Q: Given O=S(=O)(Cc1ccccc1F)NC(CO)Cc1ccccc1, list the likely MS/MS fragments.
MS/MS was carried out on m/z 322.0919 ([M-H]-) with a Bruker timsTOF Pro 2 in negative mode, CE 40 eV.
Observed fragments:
-----
'63.962': 9
'64.970': 5
'78.973': 15
'91.055': 5
'92.051': 42
'109.046': 12
'116.051': 27
'118.066': 100
'120.046': 71
'121.991': 6
'132.046': 3
'134.061': 2
'144.046': 4
'162.056': 4
'165.025': 7
'168.012': 41
'188.019': 5
-----
